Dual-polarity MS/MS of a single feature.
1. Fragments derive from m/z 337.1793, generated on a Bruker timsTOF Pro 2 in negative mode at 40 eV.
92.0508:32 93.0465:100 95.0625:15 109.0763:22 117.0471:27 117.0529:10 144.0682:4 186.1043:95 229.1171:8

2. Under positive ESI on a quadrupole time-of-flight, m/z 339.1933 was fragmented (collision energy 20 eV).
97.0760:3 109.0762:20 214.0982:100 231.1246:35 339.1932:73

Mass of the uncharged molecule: 338.1866 from 337.1793 as [M-H]-; 338.1860 from 339.1933 as [M+H]+.
formula: C18H22N6O
fragments: from the [M+H]+ precursor, 231.1246 C12H15N4O+; 214.0982 C12H12N3O+; 109.0762 C6H9N2+
smiles: c1(CNC(=O)c2cnn(-c3ccccn3)c2C(C)C)nc(C)c(C)[nH]1
name: N-[(4,5-dimethyl-1H-imidazol-2-yl)methyl]-5-(propan-2-yl)-1-(pyridin-2-yl)-1H-pyrazole-4-carboxamide
